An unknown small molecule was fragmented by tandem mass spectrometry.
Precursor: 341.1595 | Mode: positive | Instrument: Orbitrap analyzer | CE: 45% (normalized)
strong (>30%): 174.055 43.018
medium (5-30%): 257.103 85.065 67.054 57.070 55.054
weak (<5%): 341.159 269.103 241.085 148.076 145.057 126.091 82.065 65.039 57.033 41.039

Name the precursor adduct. [M+H]+
What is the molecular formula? C18H20N4O3
Any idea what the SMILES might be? C(=O)(Nc1cnn(CC2CCCO2)c1)c1ccc2c(c1)CCC(=O)N2
